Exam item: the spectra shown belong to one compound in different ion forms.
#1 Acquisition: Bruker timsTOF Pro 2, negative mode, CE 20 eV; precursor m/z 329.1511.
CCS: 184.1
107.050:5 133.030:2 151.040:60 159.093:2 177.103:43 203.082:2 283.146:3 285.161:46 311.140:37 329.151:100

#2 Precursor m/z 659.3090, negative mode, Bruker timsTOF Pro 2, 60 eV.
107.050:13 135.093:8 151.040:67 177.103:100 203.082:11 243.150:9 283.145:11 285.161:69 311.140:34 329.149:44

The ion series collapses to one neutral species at 330.1584 from 329.1511 as [M-H]-; 330.1581 from 659.3090 as [2M-H]-.
1. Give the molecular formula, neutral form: C18H22N2O4
2. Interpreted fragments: from the [2M-H]- precursor, 329.149 C18H21N2O4-; 311.140 C18H19N2O3-; 285.161 C17H21N2O2-; 177.103 C10H13N2O-; 151.040 C8H7O3-
3. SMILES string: CC(=O)Nc1c(C)ccc(NC(=O)C2CC=CCC2C(=O)O)c1C
